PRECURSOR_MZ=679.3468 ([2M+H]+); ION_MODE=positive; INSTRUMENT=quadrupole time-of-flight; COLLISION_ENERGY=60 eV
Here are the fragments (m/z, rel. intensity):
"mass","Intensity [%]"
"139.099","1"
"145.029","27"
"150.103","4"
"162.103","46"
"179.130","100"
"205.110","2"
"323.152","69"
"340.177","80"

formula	C18H21N5O2
fragments	340.177 C18H22N5O2+; 323.152 C18H19N4O2+; 179.130 C9H15N4+; 162.103 C9H12N3+; 150.103 C8H12N3+; 145.029 C9H5O2+
groups	amide; benzene ring
smiles	c1(C2CC2)nnc(CNC(=O)Cc2ccc(C(N)=O)cc2)n1C1CC1
